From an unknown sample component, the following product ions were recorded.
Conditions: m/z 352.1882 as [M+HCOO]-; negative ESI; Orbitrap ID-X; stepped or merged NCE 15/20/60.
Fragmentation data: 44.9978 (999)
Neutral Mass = 307.1896
Precursor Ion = C17H26N3O5-
Formula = C16H25N3O3
Rdbe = 6
Groups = urea
Smiles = CCc1nc(CNC(=O)NC2CCOC23CCCCC3)co1
